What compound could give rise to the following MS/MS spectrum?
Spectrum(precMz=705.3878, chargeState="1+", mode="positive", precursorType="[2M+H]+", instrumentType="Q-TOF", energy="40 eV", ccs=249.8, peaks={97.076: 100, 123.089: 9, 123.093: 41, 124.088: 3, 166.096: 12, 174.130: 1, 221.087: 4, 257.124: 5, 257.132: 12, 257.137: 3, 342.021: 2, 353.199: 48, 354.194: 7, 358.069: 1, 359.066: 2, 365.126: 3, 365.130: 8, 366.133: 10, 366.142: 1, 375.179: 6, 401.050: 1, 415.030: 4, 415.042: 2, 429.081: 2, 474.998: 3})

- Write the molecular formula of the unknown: C20H24N4O2
- Putative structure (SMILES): Cc1c(C(C)NC(=O)NCCOc2ccc3ccccc3c2)cnn1C
